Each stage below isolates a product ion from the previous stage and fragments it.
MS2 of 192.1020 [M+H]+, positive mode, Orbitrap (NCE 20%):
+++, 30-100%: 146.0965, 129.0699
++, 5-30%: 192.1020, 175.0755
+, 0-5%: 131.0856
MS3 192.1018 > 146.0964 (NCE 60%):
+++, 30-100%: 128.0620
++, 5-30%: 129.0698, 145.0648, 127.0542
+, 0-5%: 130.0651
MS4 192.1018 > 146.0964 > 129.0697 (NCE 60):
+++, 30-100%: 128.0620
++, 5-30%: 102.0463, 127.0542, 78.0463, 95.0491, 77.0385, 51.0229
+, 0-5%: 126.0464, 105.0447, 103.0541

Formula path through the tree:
C11H14NO2+ -(CH2O2)-> C10H12N+ -(H3N)-> C10H9+
Formula: C11H13NO2
Which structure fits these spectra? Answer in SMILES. NC1(C(=O)O)CCc2ccccc2C1
